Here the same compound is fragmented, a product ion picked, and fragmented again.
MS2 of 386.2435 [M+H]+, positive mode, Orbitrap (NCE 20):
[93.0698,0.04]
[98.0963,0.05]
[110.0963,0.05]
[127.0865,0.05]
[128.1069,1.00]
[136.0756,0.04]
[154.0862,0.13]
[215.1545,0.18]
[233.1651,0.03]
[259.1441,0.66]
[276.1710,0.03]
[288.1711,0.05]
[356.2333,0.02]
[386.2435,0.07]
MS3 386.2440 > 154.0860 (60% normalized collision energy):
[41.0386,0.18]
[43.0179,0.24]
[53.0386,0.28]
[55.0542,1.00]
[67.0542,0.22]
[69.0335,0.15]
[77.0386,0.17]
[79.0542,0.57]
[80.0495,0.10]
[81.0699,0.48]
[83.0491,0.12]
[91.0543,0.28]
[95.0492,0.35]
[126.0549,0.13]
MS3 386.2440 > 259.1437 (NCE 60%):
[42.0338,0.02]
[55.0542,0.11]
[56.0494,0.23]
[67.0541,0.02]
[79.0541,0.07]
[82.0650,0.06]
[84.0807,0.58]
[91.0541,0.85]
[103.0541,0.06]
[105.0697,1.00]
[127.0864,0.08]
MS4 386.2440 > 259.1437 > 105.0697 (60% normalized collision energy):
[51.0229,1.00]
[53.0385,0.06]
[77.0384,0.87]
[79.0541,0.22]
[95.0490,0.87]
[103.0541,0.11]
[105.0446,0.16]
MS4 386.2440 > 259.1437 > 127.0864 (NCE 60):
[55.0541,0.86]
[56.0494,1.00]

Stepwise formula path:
C22H32N3O3+ -(C14H20N2O)-> C8H12NO2+
C22H32N3O3+ -(C7H13NO)-> C15H19N2O2+ -(C7H10N2O2)-> C8H9+
C22H32N3O3+ -(C7H13NO)-> C15H19N2O2+ -(C9H8O)-> C6H11N2O+
Formula: C22H31N3O3
Smiles: N1(C(=O)CCc2ccccc2)CCC(NC(=O)N2CCC3(CCO3)CC2)CC1
Name: N-[1-(3-phenylpropanoyl)piperidin-4-yl]-1-oxa-7-azaspiro[3.5]nonane-7-carboxamide
